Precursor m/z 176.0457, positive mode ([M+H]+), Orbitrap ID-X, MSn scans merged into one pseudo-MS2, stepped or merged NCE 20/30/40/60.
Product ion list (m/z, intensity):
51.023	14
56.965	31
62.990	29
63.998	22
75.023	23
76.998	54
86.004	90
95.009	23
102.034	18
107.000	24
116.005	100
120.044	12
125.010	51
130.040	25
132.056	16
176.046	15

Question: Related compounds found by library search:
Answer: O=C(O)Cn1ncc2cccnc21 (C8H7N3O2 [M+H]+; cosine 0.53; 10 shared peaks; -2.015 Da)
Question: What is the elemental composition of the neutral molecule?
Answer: C8H5N3O2
Question: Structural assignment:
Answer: O=C(O)c1nnc2ccccc2n1
Question: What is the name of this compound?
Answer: 1,2,4-Benzotriazine-3-carboxylic acid
